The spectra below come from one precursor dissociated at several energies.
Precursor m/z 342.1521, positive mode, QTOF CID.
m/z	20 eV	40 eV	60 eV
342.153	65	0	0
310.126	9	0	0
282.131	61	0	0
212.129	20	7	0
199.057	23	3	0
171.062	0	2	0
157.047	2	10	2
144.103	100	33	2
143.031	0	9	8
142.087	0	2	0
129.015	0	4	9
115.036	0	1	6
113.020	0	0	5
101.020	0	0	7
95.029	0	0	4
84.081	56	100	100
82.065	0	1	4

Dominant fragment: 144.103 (C7H14NO2+) at low energy, 84.081 (C5H10N+) at high energy.
Adduct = [M+H]+
Fragments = 282.131 C15H18F2NO2+; 199.057 C10H9F2O2+; 157.047 C8H7F2O+; 144.103 C7H14NO2+; 84.081 C5H10N+
Formula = C17H21F2NO4
Smiles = COC(=O)C1(C)CCCN1C(=O)CCCOc1ccc(F)cc1F
Name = methyl (2S)-1-[4-(2,4-difluorophenoxy)butanoyl]-2-methylpyrrolidine-2-carboxylate
